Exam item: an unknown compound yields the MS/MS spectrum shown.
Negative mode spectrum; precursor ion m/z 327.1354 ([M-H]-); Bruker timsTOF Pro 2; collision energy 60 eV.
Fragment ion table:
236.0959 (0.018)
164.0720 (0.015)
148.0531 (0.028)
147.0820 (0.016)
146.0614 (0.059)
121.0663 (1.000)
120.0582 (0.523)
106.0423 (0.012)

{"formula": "C18H20N2O4", "smiles": "Cc1cc(C(=O)NC(C)c2cccnc2)cc(C)c1OCC(=O)O", "name": "2-(2,6-dimethyl-4-{[1-(pyridin-3-yl)ethyl]carbamoyl}phenoxy)acetic acid"}
